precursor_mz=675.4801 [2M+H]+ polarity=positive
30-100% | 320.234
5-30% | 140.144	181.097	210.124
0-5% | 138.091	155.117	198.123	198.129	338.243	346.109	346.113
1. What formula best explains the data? C18H31N3O3
2. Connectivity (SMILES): Cc1noc(C)c1C(C)CNC(=O)NCC(C)(O)C1CCCCC1
3. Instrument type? Bruker timsTOF Pro 2
4. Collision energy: 40 eV
5. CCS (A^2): 262.0
